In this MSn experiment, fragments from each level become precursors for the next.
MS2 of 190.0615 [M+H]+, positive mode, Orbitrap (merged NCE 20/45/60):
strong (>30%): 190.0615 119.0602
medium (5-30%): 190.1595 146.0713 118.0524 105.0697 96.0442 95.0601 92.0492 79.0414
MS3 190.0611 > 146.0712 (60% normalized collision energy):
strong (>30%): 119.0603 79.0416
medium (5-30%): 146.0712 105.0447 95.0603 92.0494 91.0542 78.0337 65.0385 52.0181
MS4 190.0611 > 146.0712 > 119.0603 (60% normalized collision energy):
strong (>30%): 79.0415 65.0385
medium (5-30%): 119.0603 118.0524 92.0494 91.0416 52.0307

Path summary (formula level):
C9H8N3O2+ -(CO2)-> C8H8N3+ -(CHN)-> C7H7N2+
Give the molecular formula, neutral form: C9H7N3O2
Deduced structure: O=C(O)c1ccn(-c2ccncc2)n1
